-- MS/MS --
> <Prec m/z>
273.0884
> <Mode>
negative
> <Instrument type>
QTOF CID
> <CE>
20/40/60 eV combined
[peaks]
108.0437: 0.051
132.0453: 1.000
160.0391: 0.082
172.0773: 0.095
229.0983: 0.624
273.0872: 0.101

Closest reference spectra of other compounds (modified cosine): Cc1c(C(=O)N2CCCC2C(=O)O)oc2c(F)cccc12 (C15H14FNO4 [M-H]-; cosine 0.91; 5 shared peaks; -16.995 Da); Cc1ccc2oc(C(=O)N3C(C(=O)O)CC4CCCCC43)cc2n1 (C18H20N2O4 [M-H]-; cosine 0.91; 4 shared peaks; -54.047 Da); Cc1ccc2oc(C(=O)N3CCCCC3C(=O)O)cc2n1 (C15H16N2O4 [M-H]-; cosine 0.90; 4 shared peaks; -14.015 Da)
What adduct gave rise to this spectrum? [M-H]-
Molecular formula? C14H14N2O4
Major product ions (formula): 229.0983 C13H13N2O2-, 160.0391 C9H6NO2-, 132.0453 C8H6NO-, 108.0437 C6H6NO-
What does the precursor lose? CO2 (carbon dioxide) to 229.0983
Structure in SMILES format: Cc1ccc2oc(C(=O)N3CCCC3C(=O)O)cc2n1
